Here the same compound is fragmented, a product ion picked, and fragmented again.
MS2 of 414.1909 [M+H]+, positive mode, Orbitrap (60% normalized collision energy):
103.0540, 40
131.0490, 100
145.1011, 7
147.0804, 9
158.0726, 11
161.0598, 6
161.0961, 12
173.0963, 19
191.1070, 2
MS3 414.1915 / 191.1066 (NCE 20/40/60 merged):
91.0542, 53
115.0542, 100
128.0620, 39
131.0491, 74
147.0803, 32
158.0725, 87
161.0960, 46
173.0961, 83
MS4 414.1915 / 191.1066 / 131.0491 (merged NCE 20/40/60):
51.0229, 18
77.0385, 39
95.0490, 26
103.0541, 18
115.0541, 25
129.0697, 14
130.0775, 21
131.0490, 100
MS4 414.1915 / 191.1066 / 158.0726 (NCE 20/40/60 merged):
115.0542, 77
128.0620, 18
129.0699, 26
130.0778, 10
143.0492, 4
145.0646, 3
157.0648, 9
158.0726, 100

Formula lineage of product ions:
C23H28NO6+, minus C11H13NO4 gives C12H15O2+, minus C3H8O gives C9H7O+
C23H28NO6+, minus C11H13NO4 gives C12H15O2+, minus CH5O gives C11H10O+
FORMULA: C23H27NO6
SMILES: COc1ccccc1C1(C(=O)NCCC(O)c2ccc3c(c2)OCO3)CCOCC1
